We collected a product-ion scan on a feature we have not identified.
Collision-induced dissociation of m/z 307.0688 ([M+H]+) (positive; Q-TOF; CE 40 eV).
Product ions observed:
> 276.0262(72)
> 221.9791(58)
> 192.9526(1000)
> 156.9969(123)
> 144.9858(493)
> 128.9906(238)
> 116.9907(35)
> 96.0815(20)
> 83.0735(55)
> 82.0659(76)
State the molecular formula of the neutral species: C12H16ClFN2O2S
Resolved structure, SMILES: CNCC1CCN(S(=O)(=O)c2ccc(Cl)cc2F)C1
